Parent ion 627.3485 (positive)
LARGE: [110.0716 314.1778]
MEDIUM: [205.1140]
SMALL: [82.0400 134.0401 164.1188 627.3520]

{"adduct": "[2M+H]+", "formula": "C17H20FN5", "precursor_ion": "C34H41F2N10+", "smiles": "C(C)(C)C(NCc1cc(C#N)ccc1F)c1nnc2n1CCC2", "name": "4-fluoro-3-{[(2-methyl-1-{5H,6H,7H-pyrrolo[2,1-c][1,2,4]triazol-3-yl}propyl)amino]methyl}benzonitrile", "instrument": "Bruker timsTOF Pro 2", "collision_energy": "stepped 20/40/60 eV", "ccs": "232.7"}
